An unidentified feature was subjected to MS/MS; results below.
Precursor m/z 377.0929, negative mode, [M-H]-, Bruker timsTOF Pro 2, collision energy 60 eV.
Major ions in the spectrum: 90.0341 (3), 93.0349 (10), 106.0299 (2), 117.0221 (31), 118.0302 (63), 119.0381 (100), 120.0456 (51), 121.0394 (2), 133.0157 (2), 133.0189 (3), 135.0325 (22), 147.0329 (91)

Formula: C16H18N4O5S
Smiles: Cn1cc(C2OCCC2NS(=O)(=O)c2ccc3c(c2)NC(=O)CO3)cn1
